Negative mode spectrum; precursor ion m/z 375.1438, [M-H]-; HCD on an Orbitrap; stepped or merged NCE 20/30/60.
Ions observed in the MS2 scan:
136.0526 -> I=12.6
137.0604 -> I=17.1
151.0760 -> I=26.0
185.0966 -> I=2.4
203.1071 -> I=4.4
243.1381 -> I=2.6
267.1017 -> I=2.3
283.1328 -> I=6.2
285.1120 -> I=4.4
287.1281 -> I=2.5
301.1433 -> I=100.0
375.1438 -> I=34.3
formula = C20H24O7
smiles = C=C1C(O)C2(O)OCC34C(CC5C(C)=CC(=O)C(O)C5(C)C23)OC(=O)CC14
name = Ailanthone
